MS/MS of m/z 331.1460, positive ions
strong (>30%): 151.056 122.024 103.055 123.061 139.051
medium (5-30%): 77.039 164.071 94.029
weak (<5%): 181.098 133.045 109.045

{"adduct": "[M+H]+", "formula": "C18H19FN2O3", "smiles": "c12cc(F)ccc1OCCC2NC(=O)c1cccnc1OC(C)C", "name": "N-(6-fluoro-3,4-dihydro-2H-1-benzopyran-4-yl)-2-(propan-2-yloxy)pyridine-3-carboxamide", "instrument": "Bruker timsTOF Pro 2", "collision_energy": "stepped 20/40/60 eV", "ccs": "178.6"}
